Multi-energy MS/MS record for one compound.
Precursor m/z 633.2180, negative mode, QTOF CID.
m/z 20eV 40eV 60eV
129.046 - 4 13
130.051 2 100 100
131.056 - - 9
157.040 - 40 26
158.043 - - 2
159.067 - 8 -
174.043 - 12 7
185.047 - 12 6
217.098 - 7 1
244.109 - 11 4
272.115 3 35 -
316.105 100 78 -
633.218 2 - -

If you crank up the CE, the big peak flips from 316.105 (C14H14N5O4-) to 130.051 (C5H8NO3-).
adduct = [2M-H]-
formula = C14H15N5O4
smiles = c1(-n2cnnn2)ccc(CC(=O)N2CCOCC2C(=O)O)cc1
